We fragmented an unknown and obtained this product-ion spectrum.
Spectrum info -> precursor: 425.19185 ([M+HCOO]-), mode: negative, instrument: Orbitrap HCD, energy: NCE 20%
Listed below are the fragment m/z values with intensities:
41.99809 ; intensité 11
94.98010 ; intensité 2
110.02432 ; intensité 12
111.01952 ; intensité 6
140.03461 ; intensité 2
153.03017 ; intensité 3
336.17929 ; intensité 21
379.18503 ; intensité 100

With [M+HCOO]- as the ion type, we get M = 425.19185 - 44.9982 = 380.1936.
Mass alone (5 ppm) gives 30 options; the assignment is C19H28N2O6, error -2.9 ppm, RDBE 7.
Key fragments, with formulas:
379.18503 C19H27N2O6-, loss of formic acid from the adduct (CH2O2)
111.01952 C4H3N2O2-, loss of C16H26O6
110.02432 C5H4NO2-, loss of C15H25NO6
41.99809 CNO-, loss of C19H29NO7; cyanate
Observed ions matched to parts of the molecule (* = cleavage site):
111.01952 *n1ccc(=O)[nH]c1=O
Identified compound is Simamycin; C19H28N2O6; CC(C)=CCCC(C)=CCOCC1OC(n2ccc(=O)[nH]c2=O)C(O)C1O
